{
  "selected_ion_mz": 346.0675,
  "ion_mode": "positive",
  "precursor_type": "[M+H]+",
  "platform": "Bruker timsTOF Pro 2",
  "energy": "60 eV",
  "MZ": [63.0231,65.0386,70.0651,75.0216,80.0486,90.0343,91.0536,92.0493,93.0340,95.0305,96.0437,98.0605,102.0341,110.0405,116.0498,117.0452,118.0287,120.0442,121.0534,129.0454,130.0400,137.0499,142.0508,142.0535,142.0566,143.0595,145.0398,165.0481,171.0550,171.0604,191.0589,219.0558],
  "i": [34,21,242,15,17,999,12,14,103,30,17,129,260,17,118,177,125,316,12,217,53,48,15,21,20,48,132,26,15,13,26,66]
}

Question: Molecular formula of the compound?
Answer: C13H13F2N3O4S
Question: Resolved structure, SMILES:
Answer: CN1CCC(c2nc(-c3ccccc3OC(F)F)no2)S1(=O)=O
